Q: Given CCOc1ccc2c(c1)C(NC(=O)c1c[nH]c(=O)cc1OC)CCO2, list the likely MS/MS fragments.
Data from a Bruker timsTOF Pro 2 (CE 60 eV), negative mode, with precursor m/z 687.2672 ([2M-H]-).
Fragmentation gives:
124.0397 / 19, 136.0025 / 2, 164.0718 / 15, 315.0973 / 4, 343.1299 / 100
